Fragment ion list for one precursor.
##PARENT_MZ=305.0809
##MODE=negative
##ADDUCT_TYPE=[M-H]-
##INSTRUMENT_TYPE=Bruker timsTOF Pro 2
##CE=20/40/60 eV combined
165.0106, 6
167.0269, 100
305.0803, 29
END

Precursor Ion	C14H14ClN4O2-
Formula	C14H15ClN4O2
Rdbe	9
Name	6-chloro-N-[(1-methyl-1H-1,2,3-triazol-5-yl)methyl]-3,4-dihydro-2H-1-benzopyran-4-carboxamide
Smiles	Cn1nncc1CNC(=O)C1CCOc2ccc(Cl)cc21
